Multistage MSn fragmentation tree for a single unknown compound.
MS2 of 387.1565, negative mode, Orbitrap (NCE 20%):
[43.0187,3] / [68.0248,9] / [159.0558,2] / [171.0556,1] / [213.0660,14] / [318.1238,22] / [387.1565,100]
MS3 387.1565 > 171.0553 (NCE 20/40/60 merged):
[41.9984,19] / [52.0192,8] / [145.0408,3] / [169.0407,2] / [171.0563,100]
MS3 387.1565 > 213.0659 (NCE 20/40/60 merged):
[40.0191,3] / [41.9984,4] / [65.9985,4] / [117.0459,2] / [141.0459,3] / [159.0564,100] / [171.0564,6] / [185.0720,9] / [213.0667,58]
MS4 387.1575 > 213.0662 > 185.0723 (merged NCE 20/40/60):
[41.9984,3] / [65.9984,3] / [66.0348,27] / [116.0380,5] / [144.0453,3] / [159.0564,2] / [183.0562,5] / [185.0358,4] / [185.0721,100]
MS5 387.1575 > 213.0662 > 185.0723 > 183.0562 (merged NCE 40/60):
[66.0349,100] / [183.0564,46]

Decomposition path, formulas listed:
C21H19N6O2- -(C9H10N4)-> C12H9N2O2- -(CO)-> C11H9N2O- -(H2)-> C11H7N2O-
- So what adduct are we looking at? [M-H]-
- Best-fit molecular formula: C21H20N6O2
- Deduced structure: c1cccc2c(=O)nc(CCCC(=O)Nc3ccc(Cn4cncn4)cc3)[nH]c12
